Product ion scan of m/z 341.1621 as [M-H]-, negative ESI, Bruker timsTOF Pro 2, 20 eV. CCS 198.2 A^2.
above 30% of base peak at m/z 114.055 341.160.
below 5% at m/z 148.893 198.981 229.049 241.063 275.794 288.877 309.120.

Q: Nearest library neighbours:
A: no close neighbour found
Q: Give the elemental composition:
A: C18H22N4O3
Q: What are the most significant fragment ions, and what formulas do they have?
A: 114.055 C5H8NO2-
Q: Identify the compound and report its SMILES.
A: CCc1c(NC(=O)NC2CC(C(=O)O)C2)cnn1-c1ccccc1C
